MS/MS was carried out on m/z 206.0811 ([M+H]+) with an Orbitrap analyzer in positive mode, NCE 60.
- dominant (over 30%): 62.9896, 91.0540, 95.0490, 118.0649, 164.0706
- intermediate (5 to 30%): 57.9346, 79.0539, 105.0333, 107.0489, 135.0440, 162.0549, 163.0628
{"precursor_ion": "C11H12NO3+", "formula": "C11H11NO3", "rdbe": "7", "groups": "carboxylic acid, lactam, benzene ring", "smiles": "CN1C(=O)CCc2ccc(C(=O)O)cc21"}
